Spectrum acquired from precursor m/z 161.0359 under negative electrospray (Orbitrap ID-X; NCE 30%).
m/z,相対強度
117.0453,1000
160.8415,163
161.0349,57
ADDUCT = [M-H]-
NEUTRAL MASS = 162.0429
CANDIDATE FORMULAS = C8H6N2O2 (+1.5 ppm)
FORMULA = C8H6N2O2
FRAGMENTS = 117.0453 C7H5N2-
